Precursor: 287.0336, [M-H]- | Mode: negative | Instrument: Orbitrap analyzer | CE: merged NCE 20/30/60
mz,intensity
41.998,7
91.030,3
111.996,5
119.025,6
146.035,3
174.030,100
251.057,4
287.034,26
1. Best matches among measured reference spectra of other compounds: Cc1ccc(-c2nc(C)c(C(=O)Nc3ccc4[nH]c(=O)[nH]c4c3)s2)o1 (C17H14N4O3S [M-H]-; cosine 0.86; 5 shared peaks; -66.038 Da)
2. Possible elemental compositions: C13H9ClN4O2 (-1.8 ppm), C9H18FO3PS2 (-3.6 ppm), C9H15F2O4PS (+4.2 ppm); 31 CHNOPSFCl formulas within 5 ppm
3. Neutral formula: C13H9ClN4O2
4. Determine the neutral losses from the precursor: ClH (hydrogen chloride) to 251.057
5. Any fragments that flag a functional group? 41.998 = cyanate
6. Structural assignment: O=C(Nc1ccc2[nH]c(=O)[nH]c2c1)c1ccncc1Cl
